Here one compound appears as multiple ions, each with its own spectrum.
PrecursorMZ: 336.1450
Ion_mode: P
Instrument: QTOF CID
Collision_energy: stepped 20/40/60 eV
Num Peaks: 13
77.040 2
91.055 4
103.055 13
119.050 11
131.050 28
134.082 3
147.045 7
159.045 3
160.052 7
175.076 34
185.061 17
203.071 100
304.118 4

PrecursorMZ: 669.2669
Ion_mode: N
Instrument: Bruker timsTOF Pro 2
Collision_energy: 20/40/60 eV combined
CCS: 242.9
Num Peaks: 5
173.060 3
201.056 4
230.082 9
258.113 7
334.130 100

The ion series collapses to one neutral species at 335.1377 from 336.1450 as [M+H]+, 335.1371 from 669.2669 as [2M-H]-.
1. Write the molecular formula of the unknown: C17H21NO6
2. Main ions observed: from the [2M-H]- precursor, 334.130 C17H20NO6-, 258.113 C15H16NO3-, 230.082 C13H12NO3-, 201.056 C12H9O3-
3. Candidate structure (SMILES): COCCN(CC(=O)O)C(=O)C1CC1c1ccc2c(c1)OCCO2
